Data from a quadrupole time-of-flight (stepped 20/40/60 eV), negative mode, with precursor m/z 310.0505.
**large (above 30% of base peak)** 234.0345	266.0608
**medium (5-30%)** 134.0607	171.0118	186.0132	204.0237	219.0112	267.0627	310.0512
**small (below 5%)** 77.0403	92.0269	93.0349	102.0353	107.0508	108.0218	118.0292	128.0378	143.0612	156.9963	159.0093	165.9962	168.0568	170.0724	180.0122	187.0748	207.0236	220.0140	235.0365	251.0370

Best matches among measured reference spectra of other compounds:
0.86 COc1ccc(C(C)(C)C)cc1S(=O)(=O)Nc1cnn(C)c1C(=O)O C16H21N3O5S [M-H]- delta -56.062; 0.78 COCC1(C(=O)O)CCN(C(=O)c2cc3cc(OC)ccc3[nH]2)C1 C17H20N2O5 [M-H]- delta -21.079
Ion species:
[M-H]-
Monoisotopic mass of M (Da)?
311.0576
Which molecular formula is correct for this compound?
C12H13N3O5S
Fragment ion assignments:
266.0608 C11H12N3O3S-; 234.0345 C10H8N3O2S-; 171.0118 C7H7O3S-
Neutral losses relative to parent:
CO2 (carbon dioxide) to 266.0608
Predicted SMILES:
COc1ccccc1S(=O)(=O)Nc1cnn(C)c1C(=O)O
